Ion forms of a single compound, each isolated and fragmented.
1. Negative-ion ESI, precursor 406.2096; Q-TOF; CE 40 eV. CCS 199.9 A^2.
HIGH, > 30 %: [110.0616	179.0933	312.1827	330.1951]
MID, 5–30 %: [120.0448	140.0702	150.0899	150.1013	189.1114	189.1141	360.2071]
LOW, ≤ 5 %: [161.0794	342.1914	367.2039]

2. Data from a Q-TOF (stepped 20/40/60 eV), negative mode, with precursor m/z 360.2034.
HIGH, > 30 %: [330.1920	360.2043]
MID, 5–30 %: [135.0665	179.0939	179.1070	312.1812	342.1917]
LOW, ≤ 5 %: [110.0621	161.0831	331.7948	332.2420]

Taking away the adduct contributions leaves 361.2114 from 406.2096 as [M+HCOO]-, 361.2107 from 360.2034 as [M-H]-.
Formula	C18H27N5O3
Fragments	from the [M-H]- precursor, 342.1917 C18H24N5O2-; 330.1920 C17H24N5O2-; 312.1812 C17H22N5O-; 179.1070 C11H15O2-; 179.0939 C8H11N4O-
Smiles	CN(C)c1cc(N2CC(O)CC2CNC(=O)CC2=CCOCC2)ncn1
